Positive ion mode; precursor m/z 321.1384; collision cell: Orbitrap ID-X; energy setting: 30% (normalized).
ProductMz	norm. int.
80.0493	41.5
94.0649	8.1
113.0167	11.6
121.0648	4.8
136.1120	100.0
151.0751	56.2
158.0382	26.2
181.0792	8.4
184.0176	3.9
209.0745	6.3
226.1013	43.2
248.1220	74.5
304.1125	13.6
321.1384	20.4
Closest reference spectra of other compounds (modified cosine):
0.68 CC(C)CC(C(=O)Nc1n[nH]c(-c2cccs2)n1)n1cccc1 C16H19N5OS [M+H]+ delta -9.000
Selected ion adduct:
[M+H]+
Molecular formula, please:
C15H20N4O2S
Resolved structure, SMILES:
CC(C)CC(C(=O)Nc1nc(CC(N)=O)cs1)n1cccc1
